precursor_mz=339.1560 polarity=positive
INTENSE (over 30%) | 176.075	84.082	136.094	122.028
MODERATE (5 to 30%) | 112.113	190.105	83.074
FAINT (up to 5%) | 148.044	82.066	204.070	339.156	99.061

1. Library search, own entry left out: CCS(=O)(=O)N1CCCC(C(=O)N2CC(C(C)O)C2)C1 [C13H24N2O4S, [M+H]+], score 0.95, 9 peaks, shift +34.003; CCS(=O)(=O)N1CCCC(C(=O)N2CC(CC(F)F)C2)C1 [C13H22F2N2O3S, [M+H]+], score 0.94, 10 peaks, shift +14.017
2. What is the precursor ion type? [M+H]+
3. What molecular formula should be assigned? C14H24F2N2O3S
4. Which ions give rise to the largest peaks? 176.075 C7H14NO2S+, 136.094 C6H12F2N+, 84.082 C5H10N+
5. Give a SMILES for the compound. CCS(=O)(=O)N1CCCC(C(=O)N2CC(C)(CC(F)F)C2)C1
6. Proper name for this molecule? 3-[3-(2,2-difluoroethyl)-3-methylazetidine-1-carbonyl]-1-(ethanesulfonyl)piperidine
7. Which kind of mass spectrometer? Bruker timsTOF Pro 2
8. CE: 40 eV
